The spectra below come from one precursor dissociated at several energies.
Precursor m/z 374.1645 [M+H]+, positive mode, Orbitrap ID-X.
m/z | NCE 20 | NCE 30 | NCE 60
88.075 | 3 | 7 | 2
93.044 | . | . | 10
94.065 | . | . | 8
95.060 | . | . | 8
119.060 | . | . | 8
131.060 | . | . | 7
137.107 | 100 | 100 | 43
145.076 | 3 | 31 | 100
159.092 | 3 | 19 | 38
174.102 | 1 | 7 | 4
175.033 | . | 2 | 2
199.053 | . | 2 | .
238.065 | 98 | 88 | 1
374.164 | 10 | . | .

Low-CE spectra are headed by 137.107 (C8H13N2+); high-CE spectra are headed by 145.076 (C9H9N2+).
{"fragments": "238.065 C10H12N3O2S+, 159.092 C10H11N2+, 145.076 C9H9N2+, 137.107 C8H13N2+, 93.044 C5H5N2+", "formula": "C18H23N5O2S", "smiles": "Cn1nc2c(c1S(=O)(=O)NCCc1nn(C)c3ccccc13)CCCC2"}
